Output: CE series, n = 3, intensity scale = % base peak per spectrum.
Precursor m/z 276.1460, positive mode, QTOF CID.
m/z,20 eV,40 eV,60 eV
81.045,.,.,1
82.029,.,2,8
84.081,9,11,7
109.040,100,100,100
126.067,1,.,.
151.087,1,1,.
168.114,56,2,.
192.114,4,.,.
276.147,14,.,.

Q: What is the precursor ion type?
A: [M+H]+
Q: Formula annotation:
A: C13H17N5O2
Q: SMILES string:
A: Cc1[nH]ncc1C(=O)NC1CCCC1Oc1cn[nH]c1
